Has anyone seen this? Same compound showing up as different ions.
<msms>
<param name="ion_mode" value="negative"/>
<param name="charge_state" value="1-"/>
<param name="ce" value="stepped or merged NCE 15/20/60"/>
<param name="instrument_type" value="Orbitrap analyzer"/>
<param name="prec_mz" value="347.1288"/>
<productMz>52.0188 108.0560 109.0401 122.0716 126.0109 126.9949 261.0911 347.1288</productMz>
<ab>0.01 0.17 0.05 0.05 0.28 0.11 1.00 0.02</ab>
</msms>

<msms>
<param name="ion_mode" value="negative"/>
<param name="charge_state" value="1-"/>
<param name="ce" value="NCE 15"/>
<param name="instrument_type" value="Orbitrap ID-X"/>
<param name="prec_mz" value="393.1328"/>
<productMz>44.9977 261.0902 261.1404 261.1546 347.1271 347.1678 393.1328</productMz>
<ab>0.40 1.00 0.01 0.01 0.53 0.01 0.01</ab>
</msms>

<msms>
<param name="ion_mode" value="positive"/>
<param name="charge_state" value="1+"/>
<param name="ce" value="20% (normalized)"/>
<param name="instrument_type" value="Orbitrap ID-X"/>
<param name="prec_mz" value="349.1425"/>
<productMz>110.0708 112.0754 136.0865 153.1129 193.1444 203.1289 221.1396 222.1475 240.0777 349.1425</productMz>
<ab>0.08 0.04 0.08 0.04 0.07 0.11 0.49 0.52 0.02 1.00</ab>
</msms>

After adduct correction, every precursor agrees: 348.1361 from 347.1288 as [M-H]-; 348.1346 from 393.1328 as [M+HCOO]-; 348.1352 from 349.1425 as [M+H]+.
1. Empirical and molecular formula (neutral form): C17H21ClN4O2
2. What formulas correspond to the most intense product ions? from the [M-H]- precursor, 126.9949 C6H4ClO-, 122.0716 C6H8N3-, 108.0560 C5H6N3-
3. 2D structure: C(C)(C)(Oc1ccc(Cl)cc1)C(=O)NCCNc1ccc(C)nn1
